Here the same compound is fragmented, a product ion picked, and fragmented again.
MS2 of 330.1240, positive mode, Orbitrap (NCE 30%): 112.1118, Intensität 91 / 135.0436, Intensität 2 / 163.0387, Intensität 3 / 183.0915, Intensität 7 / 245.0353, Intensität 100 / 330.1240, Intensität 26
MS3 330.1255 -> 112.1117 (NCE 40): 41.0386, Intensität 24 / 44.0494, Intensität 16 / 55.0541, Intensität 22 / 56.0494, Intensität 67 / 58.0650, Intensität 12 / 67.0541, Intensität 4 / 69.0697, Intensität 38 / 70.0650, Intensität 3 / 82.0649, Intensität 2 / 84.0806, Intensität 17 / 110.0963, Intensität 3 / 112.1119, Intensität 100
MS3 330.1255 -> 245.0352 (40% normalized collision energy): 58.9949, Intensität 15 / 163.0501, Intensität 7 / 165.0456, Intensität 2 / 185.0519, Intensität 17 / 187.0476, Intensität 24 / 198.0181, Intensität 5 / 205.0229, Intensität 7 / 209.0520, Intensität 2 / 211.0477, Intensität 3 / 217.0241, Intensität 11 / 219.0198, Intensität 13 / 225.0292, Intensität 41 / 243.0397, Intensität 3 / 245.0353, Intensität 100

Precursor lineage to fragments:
C15H19F3N3S+ -(C8H5F3N2S)-> C7H14N+
C15H19F3N3S+ -(C5H11N)-> C10H8F3N2S+
ADDUCT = [M+H]+
FORMULA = C15H18F3N3S
SMILES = Cc1cc(C(F)(F)F)nc(SCCN2CCCCC2)c1C#N
